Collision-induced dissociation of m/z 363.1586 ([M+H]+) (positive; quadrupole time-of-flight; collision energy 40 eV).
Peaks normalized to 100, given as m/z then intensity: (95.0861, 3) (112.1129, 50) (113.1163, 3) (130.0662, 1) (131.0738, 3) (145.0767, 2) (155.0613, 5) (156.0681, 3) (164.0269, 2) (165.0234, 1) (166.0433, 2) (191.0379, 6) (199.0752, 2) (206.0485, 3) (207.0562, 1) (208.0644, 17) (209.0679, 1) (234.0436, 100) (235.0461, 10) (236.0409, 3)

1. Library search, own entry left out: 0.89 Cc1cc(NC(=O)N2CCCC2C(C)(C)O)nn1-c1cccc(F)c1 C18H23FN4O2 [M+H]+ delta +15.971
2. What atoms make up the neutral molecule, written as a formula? C18H23ClN4O2
3. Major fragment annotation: 234.0436 C11H9ClN3O+; 208.0644 C10H11ClN3+; 191.0379 C10H8ClN2+; 112.1129 C7H14N+
4. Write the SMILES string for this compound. c1ccc(Cl)c(-n2cc(C)c(NC(=O)N(CC(C)(C)O)C3CC3)n2)c1
